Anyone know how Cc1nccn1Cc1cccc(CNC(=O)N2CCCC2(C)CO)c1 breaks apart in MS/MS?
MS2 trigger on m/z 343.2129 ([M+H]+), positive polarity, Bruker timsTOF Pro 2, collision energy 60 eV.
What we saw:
[77.039, 80] (C6H5+) | [79.055, 41] (C6H7+) | [84.081, 182] (C5H10N+) | [91.055, 168] (C7H7+) | [94.066, 31] (C6H8N+) | [96.081, 76] (C6H10N+) | [98.097, 42] (C6H12N+) | [103.055, 96] (C8H7+) | [104.062, 39] (C8H8+) | [105.071, 155] (C8H9+) | [114.092, 214] (C6H12NO+) | [117.057, 56] (C8H7N+) | [118.066, 52] (C8H8N+) | [120.081, 102] (C8H10N+) | [128.050, 62] (C9H6N+) | [146.061, 999] (C9H8NO+)
